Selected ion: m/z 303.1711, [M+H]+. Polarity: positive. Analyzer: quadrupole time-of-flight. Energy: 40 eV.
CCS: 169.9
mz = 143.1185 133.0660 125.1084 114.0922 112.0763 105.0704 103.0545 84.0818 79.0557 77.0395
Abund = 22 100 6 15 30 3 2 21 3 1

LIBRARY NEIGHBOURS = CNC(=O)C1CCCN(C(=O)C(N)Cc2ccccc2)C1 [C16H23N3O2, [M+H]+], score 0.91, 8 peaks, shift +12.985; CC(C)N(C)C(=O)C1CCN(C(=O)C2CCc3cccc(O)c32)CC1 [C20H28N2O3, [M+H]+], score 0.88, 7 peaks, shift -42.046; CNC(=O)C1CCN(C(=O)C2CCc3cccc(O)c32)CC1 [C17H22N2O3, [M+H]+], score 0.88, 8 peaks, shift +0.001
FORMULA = C17H22N2O3
PRECURSOR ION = C17H23N2O3+
FRAGMENTS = 143.1185 C7H15N2O+; 133.0660 C9H9O+; 112.0763 C6H10NO+
SMILES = C1COc2ccc(CC(=O)N3CCCC(C(=O)NC)C3)cc21
